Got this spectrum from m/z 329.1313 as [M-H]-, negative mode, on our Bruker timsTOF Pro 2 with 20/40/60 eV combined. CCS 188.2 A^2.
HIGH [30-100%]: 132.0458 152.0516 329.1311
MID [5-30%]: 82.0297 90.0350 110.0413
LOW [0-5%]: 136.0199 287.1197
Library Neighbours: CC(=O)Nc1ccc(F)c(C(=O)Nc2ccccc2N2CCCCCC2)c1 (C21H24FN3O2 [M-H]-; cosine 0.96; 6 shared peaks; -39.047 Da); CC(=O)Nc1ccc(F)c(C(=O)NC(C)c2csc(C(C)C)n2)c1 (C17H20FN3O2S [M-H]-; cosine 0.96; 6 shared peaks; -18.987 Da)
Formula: C18H19FN2O3
Fragments: 287.1197 C16H16FN2O2-; 152.0516 C8H7FNO-; 132.0458 C8H6NO-; 110.0413 C6H5FN-; 90.0350 C6H4N-
Smiles: COC(C)c1cccc(NC(=O)c2cc(NC(C)=O)ccc2F)c1
